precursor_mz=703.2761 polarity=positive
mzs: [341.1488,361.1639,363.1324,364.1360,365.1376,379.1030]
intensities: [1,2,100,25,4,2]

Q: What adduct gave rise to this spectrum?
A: [2M+Na]+
Q: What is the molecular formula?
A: C19H20N2O4
Q: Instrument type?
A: Bruker timsTOF Pro 2
Q: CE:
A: 20 eV
Q: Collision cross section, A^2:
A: 251.6
